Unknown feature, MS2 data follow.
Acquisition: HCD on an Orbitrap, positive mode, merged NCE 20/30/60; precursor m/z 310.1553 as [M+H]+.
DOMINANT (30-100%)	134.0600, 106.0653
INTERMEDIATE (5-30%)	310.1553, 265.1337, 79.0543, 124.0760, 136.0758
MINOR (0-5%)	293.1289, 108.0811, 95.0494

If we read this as [M+H]+, the neutral should be 310.1553 - 1.0073 = 309.1480 Da.
Within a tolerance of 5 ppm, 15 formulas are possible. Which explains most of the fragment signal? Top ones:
C18H19N3O2 +1.0 ppm, 100%
C15H20FN3O3 -2.7 ppm, 90%
C16H24NO3P -4.4 ppm, 90%
Most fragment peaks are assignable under C18H19N3O2, so it is kept (+1.0 ppm, RDBE 11).
Interpretation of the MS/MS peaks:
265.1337 C17H17N2O+, loss of formamide (or NH3 + CO) (CH3NO)
136.0758 C8H10NO+, loss of C10H10N2O
134.0600 C8H8NO+, loss of C10H12N2O
106.0653 C7H8N+, loss of C11H12N2O2
79.0543 C6H7+, loss of C12H13N3O2
Match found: C18H19N3O2 / Cc1ccc(C(=O)N2Cc3ccccc3CC2C(N)=O)c(C)n1
Exact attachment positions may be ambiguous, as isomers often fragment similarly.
